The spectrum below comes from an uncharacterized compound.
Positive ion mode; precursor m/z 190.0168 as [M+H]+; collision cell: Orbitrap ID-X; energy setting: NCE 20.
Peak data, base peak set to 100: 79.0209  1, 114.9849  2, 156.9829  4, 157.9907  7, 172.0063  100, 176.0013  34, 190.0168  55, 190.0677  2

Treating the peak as [M+H]+ leaves a neutral of 190.0168 - 1.0073 = 189.0095 Da.
At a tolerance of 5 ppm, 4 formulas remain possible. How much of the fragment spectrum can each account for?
C6H7NO4S -0.3 ppm, 100%
C9H4ClN3 +0.8 ppm, 23%
C4H9F2NOS2 +0.9 ppm, 99%
C5H5FN3O2P -4.3 ppm, 0%
Fragment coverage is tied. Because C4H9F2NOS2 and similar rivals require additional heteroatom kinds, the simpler C6H7NO4S is chosen (-0.3 ppm; RDBE 4).
Fragment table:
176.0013 C5H6NO4S+, loss of CH2
172.0063 C6H6NO3S+, loss of water (H2O)
157.9907 C5H4NO3S+, loss of methanol (CH4O)
156.9829 C5H3NO3S+, loss of CH5O
Which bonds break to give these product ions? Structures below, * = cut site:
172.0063 *C(=O)c1c(OC)nsc1OC
Everything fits COc1nsc(OC)c1C(=O)O, a C6H7NO4S molecule.
